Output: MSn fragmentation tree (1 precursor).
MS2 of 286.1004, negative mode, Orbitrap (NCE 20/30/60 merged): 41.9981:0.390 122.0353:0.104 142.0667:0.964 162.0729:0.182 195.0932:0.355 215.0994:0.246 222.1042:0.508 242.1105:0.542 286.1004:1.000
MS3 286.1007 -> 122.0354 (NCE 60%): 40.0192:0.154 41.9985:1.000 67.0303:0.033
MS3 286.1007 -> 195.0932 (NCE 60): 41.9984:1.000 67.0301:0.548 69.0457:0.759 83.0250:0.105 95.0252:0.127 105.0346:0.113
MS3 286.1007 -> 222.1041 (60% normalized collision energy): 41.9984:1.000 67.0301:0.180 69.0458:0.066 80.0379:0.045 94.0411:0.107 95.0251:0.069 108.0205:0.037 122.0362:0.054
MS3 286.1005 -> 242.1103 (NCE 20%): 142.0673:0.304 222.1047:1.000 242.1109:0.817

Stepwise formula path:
C12H14F2N3O3- -(C7H10F2O2)-> C5H4N3O-
C12H14F2N3O3- -(C2H2FNO2)-> C10H12FN2O-
C12H14F2N3O3- -(CHFO2)-> C11H13FN3O-
C12H14F2N3O3- -(CO2)-> C11H14F2N3O-
{"adduct": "[M-H]-", "formula": "C12H15F2N3O3", "smiles": "O=C(O)Cn1cc(NC(=O)C2CCC(F)(F)CC2)cn1"}
